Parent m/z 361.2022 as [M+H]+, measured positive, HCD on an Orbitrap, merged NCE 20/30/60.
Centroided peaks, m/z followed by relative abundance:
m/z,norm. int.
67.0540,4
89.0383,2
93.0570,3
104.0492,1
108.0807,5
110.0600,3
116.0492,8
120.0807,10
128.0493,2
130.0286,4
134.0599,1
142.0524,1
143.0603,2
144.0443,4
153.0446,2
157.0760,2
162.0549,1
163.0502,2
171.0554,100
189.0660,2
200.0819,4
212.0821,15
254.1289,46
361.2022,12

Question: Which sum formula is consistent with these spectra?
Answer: C22H24N4O
Question: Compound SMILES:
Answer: CN(c1ccccc1)C1CCN(C(=O)c2ccnn2-c2ccccc2)CC1
